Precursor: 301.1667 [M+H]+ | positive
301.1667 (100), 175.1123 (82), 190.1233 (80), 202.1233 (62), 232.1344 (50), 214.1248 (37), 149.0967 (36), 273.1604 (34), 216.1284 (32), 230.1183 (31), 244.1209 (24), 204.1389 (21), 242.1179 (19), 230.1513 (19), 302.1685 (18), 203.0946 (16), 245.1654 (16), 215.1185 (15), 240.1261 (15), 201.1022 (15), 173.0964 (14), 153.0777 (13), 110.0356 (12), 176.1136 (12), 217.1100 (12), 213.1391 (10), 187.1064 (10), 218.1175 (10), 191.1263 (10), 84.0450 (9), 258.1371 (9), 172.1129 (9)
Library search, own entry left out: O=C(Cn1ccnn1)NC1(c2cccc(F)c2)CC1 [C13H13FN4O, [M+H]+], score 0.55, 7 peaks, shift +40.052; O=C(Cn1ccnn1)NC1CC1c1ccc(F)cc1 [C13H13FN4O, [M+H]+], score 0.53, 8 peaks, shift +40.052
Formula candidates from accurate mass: C16H20N4O2 (+2.7 ppm), C12H25FO7 (+3.3 ppm), C13H24ClF3N2 (+4.7 ppm), C10H22F2N4O4 (-5.0 ppm); 25 CHNOPSFCl formulas within 10 ppm
Give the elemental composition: C16H20N4O2
Which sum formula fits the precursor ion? C16H21N4O2+
Which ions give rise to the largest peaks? 202.1233 C13H16NO+, 190.1233 C12H16NO+, 175.1123 C12H15O+
Assigned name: 6-methoxy-1,3-dimethyl-2-(1-methyl-1H-1,2,3-triazole-4-carbonyl)-1,2,3,4-tetrahydroisoquinoline
Suggested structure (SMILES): COc1ccc2c(c1)CC(C)N(C(=O)c1cn(C)nn1)C2C
MS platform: Bruker timsTOF Pro 2
Which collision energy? 20 eV
Collision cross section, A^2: 170.4
